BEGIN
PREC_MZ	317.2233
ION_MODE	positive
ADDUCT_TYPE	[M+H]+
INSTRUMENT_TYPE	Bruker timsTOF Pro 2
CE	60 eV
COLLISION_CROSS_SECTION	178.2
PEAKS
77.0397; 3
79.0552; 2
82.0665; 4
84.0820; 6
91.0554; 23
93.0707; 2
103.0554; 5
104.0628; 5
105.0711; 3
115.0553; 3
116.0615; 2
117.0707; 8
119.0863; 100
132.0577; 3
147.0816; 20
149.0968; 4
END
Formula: C19H28N2O2
Smiles: CC(C)N1CCC(CNC(=O)C2Cc3cc(C)c(C)cc3O2)C1
